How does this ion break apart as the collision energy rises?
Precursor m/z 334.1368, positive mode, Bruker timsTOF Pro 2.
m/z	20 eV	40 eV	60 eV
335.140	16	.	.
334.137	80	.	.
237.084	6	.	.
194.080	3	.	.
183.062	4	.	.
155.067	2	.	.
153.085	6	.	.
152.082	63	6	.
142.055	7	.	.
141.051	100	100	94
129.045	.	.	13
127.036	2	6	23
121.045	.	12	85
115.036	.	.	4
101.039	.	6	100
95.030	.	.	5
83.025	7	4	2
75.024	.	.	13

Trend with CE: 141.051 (C8H7F2+) dominant early, 101.039 (C8H5+) dominant late.
The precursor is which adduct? [M+H]+. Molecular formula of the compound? C17H17F2N3O2. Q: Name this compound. 5-[2-(2,4-difluorophenyl)propyl]-3-(2-propyl-1,3-oxazol-4-yl)-1,2,4-oxadiazole. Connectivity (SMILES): CCCc1nc(-c2noc(CC(C)c3ccc(F)cc3F)n2)co1.
